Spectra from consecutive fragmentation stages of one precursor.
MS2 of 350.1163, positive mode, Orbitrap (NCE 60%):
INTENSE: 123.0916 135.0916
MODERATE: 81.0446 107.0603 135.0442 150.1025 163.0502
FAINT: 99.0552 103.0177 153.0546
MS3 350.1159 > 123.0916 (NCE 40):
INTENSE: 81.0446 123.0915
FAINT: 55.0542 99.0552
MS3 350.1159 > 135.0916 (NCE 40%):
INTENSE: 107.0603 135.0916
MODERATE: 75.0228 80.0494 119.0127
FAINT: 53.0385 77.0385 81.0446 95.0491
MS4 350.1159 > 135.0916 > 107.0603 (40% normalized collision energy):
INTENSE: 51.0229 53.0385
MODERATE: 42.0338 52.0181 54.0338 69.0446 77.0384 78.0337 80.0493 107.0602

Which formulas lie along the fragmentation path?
C16H20N3O4S+ -(C9H9NO4S)-> C7H11N2+
C16H20N3O4S+ -(C8H9NO4S)-> C8H11N2+ -(C2H4)-> C6H7N2+
{"adduct": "[M+H]+", "formula": "C16H19N3O4S", "smiles": "COC(=O)c1ccc(S(=O)(=O)NCc2cnn3c2CCCC3)cc1"}
